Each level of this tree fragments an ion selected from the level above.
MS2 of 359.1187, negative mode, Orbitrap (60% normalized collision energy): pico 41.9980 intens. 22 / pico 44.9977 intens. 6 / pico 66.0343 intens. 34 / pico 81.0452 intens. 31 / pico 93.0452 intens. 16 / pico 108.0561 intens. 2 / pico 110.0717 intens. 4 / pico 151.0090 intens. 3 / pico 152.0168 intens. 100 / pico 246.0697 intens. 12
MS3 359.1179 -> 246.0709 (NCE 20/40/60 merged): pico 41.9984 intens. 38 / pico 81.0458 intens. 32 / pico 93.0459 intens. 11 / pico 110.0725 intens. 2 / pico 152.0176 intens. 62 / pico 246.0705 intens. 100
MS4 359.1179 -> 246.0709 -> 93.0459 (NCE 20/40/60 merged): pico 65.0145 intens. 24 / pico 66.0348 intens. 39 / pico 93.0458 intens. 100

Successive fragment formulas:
C17H19N4O3S- -(C5H7NO2)-> C12H12N3OS- -(C7H7NOS)-> C5H5N2-
1. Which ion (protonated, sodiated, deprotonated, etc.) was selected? [M+HCOO]-
2. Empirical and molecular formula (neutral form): C16H18N4OS
3. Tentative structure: O=C(CC(c1ccsc1)n1cccc1)NCCc1cnc[nH]1
